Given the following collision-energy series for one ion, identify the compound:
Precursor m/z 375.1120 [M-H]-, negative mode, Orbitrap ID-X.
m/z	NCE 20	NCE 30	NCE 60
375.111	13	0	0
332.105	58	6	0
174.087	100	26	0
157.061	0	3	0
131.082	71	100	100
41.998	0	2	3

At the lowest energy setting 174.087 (C6H12N3O3-) is the base peak; at the highest, 131.082 (C5H11N2O2-) is.
fragments: 332.105 C16H18N3O3S-; 174.087 C6H12N3O3-; 131.082 C5H11N2O2-
formula: C17H20N4O4S
smiles: NC(=O)NCCCC(NC(=O)Cc1csc(-c2ccccc2)n1)C(=O)O
